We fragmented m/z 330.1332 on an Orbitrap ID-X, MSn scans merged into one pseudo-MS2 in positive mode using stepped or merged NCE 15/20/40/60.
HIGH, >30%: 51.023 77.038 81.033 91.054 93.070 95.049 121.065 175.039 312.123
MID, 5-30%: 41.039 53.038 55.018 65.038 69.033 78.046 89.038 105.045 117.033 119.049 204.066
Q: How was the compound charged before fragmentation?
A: [M+H]+
Q: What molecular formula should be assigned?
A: C18H19NO5
Q: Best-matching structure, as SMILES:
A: COc1cccc2cc(C(=O)NCC(C)(O)Cc3ccco3)oc12
